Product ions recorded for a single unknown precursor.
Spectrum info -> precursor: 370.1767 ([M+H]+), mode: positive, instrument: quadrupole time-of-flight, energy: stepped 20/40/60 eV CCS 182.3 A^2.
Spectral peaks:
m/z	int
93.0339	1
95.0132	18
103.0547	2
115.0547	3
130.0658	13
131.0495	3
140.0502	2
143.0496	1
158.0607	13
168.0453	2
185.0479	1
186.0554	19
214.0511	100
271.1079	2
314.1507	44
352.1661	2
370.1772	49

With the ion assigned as [M+H]+, the free molecule has mass 370.1767 - 1.0073 = 369.1694.
With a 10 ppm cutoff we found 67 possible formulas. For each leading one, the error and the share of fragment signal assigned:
C13H23N9O2S -0.3 ppm, 98%
C20H23N3O4 +1.5 ppm, 100%
C15H24ClN7O2 +3.9 ppm, 90%
Top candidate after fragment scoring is C20H23N3O4 at +1.5 ppm with RDBE 11.
Working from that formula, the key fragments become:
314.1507 C17H20N3O3+, loss of C3H4O
214.0511 C12H8NO3+, loss of C8H16N2O
186.0554 C11H8NO2+, loss of C9H16N2O2
158.0607 C10H8NO+, loss of C10H16N2O3
95.0132 C5H3O2+, loss of C15H21N3O2
Possible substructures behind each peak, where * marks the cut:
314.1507 *N1CCCN(C(=O)c2cccc(NC(=O)c3ccco3)c2)CC1
214.0511 *C(=O)c1cccc(NC(=O)c2ccco2)c1
186.0554 *c1cccc(NC(=O)c2ccco2)c1
95.0132 *C(=O)c1ccco1
Hence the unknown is c1coc(C(=O)Nc2cccc(C(=O)N3CCCN(C(=O)CC)CC3)c2)c1, corresponding to C20H23N3O4.
Isomers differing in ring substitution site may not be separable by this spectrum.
